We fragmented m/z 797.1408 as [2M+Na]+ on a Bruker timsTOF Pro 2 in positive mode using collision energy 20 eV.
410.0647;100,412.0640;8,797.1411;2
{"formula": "C17H16F3NO4S"}
